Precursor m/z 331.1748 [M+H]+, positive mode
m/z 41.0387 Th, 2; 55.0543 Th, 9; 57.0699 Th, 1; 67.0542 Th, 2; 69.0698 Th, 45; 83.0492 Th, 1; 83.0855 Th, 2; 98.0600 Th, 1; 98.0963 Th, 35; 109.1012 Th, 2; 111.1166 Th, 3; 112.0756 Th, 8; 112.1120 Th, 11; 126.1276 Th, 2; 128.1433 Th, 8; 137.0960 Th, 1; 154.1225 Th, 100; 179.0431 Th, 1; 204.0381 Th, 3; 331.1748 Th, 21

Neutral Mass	330.1667
Candidate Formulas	C12H22F4N4O2 (-1.1 ppm), C15H21F3N4O (+2.4 ppm), C13H26F3N2O2P (-2.7 ppm), C14H26ClF3N2O (-3.2 ppm), C15H24F2N4S (-4.4 ppm); 22 CHNOPSFCl formulas within 5 ppm
Formula	C15H21F3N4O
Smiles	CC1CCN(C(=O)NCc2nccc(C(F)(F)F)n2)CC1(C)C
Instrument	Orbitrap ID-X
Collision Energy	NCE 20/30/60 merged
